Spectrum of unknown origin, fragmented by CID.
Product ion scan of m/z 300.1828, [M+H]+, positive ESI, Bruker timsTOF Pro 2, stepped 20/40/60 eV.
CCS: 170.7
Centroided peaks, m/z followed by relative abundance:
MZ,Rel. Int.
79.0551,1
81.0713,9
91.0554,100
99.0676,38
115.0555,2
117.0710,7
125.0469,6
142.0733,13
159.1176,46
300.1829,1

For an [M+H]+ ion, the uncharged species has mass 300.1828 - 1.0073 = 299.1755 Da.
With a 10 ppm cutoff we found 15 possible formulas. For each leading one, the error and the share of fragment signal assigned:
C13H22FN5O2 -0.8 ppm, 99%
C14H26N3O2P -2.5 ppm, 91%
C16H21N5O +3.1 ppm, 100%
C15H25NO5 +7.5 ppm, 67%
C13H25N5OS -8.2 ppm, 99%
Note: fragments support C16H21N5O best. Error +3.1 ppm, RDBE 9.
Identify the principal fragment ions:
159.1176 C12H15+, loss of C4H7N5O
142.0733 C4H8N5O+, loss of C12H14
99.0676 C3H7N4+, loss of C13H15NO
91.0554 C7H7+, loss of C9H15N5O; benzyl/tropylium
81.0713 C6H9+, loss of C10H13N5O
Structural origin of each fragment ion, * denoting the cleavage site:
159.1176 *C(c1ccccc1)C1CCCC1
142.0733 *NC(=O)Nc1ncnn1C
99.0676 *Nc1ncnn1C
91.0554 *C(*)c1ccccc1
Best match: Cn1ncnc1NC(=O)NC(c1ccccc1)C1CCCC1 [C16H21N5O]
